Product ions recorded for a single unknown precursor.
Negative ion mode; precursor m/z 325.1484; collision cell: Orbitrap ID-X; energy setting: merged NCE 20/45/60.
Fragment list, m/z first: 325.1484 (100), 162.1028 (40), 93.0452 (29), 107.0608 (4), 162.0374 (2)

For [M-H]- the neutral molecule weighs 325.1484 + 1.0073 = 326.1557.
21 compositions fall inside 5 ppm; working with C18H22N4S (-2.6 ppm; RDBE 10).
What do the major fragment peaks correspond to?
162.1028 C9H12N3-, loss of C9H9NS
107.0608 C6H7N2-, loss of C12H14N2S
93.0452 C5H5N2-, loss of C13H16N2S
Likely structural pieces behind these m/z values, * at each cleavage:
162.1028 *N1CCN(c2ccccn2)CC1
93.0452 *N(*)c1ccccn1
Matched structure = N-(2,4-dimethylphenyl)-4-pyridin-2-ylpiperazine-1-carbothioamide, C18H22N4S, c1(NC(=S)N2CCN(c3ccccn3)CC2)ccc(C)cc1C
